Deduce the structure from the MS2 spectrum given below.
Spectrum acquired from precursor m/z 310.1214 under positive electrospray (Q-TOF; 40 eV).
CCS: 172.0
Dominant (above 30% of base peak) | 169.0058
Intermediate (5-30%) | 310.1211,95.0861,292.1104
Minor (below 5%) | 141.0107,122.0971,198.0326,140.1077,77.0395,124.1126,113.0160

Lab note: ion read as [M+H]+, so M = 310.1214 - 1.0073 = 309.1141 Da.
Taking C16H20ClNO3 from the 40 candidates at 10 ppm (+3.1 ppm error, RDBE 7).
MS2 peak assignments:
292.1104 C16H19ClNO2+, loss of water (H2O)
169.0058 C8H6ClO2+, loss of C8H15NO
141.0107 C7H6ClO+, loss of C9H15NO2
122.0971 C8H12N+, loss of C8H9ClO3
95.0861 C7H11+, loss of C9H10ClNO3
The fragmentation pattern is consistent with O=C(O)c1ccc(Cl)c(CN2CC3CCC(O)CC3C2)c1, formula C16H20ClNO3.
Other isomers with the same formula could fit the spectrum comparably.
